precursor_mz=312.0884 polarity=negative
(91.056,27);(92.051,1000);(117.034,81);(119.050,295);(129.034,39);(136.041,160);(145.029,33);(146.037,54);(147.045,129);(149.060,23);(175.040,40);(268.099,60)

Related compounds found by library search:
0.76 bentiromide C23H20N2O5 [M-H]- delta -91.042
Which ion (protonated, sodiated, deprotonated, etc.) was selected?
[M-H]-
Which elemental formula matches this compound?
C17H15NO5
Major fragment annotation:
147.045 C9H7O2-; 136.041 C7H6NO2-; 119.050 C8H7O-; 117.034 C8H5O-; 92.051 C6H6N-
Proposed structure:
O=C(CCc1ccc2c(c1)OCO2)Nc1ccccc1C(=O)O
Instrument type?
Bruker timsTOF Pro 2
Collision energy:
40 eV
Collision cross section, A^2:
171.9
